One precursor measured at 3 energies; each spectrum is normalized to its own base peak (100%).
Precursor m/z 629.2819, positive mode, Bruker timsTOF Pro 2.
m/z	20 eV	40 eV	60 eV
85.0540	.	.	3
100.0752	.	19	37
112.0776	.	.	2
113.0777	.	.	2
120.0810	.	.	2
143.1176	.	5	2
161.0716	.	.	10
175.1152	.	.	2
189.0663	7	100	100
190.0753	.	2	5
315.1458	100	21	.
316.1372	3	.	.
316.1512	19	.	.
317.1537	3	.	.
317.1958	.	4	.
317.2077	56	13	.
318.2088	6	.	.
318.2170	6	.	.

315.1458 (C16H19N4O3+) dominates at low energy and 189.0663 (C10H9N2O2+) at high energy.
Precursor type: [2M+H]+
Fragment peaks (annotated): 315.1458 C16H19N4O3+, 189.0663 C10H9N2O2+, 100.0752 C5H10NO+
Anyone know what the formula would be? C16H18N4O3
Structure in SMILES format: CCn1c(=O)[nH]c2ccc(C(=O)N3CC(=O)N(C)C4CC43)cc21
